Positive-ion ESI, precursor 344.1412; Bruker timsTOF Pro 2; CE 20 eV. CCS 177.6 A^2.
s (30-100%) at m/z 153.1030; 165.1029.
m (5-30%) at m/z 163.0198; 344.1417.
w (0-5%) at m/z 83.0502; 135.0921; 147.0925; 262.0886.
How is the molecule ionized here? [M+H]+. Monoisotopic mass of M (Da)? 343.1332. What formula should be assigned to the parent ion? C18H19FN3O3+. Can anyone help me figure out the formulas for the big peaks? 163.0198 C9H4FO2+, 83.0502 C5H7O+. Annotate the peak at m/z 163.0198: C9H4FO2+. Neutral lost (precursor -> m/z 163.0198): C9H15N3O. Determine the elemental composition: C18H18FN3O3. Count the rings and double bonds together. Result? 11. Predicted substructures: amide; benzene ring; furan; pyrazole; aryl fluoride. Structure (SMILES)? Cn1nccc1C1OCCC1CNC(=O)c1ccc(F)c2occc12.
